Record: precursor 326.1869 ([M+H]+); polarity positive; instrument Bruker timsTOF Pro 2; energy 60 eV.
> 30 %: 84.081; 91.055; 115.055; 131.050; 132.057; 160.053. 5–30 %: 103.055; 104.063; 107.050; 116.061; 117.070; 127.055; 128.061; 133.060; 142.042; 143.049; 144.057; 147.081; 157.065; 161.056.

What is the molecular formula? C19H23N3O2. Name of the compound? 1-[2-(2-methoxyphenyl)cyclopropanecarbonyl]-3-(1H-pyrazol-1-yl)piperidine. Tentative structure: COc1ccccc1C1CC1C(=O)N1CCCC(n2cccn2)C1.
